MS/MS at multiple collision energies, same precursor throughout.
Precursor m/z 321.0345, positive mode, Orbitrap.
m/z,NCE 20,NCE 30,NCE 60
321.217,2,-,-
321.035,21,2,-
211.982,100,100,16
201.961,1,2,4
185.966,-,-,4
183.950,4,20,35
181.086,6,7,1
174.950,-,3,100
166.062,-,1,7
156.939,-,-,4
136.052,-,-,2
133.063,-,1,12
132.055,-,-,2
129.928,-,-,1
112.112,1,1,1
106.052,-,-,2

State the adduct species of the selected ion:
[M+H]+
Which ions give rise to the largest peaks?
211.982 C7H7BrN3+, 183.950 C5H3BrN3+, 133.063 C7H7N3+
Predicted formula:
C13H13BrN4O
Proposed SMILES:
c1nc(N2CC(Oc3ccnc(C)c3)C2)ncc1Br
